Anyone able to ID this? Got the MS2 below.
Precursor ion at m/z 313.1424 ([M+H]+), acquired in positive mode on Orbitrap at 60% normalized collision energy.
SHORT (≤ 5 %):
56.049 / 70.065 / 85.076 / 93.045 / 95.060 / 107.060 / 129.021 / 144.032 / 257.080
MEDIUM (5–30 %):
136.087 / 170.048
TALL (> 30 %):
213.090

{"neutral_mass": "312.1353", "precursor_ion": "C14H22ClN4O2+", "fragments": "213.090 C9H14ClN4+; 170.048 C7H9ClN3+; 136.087 C7H10N3+; 129.021 C5H6ClN2+", "neutral_losses": "C5H8O2 (C5H8O2 (Boc group as isobutene + CO2)) to 213.090", "formula": "C14H21ClN4O2", "rdbe": "6", "groups": "aniline nitrogen, carbamate, piperazine, pyrimidine, aryl chloride", "smiles": "O(C(=O)N1CCN(c2cc(Cl)nc(C)n2)CC1)C(C)(C)C"}
